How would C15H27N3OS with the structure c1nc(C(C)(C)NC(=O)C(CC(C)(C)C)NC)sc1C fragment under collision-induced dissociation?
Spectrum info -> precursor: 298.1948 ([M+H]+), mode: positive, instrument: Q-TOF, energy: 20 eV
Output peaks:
114.1287 [91] C7H16N+; 140.0537 [100] C7H10NS+; 157.0804 [19] C7H13N2S+; 159.1498 [24] C8H19N2O+; 298.1953 [31] C15H28N3OS+
Ion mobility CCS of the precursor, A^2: 175.7
